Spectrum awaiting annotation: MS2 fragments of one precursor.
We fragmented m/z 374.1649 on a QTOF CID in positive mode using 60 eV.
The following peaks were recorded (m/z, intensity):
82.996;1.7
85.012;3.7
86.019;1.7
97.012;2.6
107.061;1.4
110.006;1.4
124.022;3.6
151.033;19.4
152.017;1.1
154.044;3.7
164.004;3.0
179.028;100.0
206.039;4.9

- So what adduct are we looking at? [M+H]+
- Deduce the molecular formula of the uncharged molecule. C18H23N5O2S
- Give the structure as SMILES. CCc1csc(-n2cc(C(=O)N3CCC4(CCN(C)C4=O)CC3)cn2)n1
